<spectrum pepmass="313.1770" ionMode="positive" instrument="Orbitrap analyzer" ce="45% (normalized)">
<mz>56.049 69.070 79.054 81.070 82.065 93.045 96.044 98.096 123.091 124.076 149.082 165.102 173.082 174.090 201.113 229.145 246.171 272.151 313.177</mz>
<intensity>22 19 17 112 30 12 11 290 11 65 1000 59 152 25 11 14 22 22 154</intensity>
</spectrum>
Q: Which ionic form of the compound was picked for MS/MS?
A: [M+H]+
Q: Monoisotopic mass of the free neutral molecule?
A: 312.1699
Q: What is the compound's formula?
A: C16H20N6O
Q: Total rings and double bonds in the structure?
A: 10
Q: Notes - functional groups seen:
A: amide, nitrile, piperidine, pyrimidine
Q: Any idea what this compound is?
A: Tofacitinib
Q: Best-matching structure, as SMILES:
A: CC1CCN(C(=O)CC#N)CC1N(C)c1ncnc2[nH]ccc12
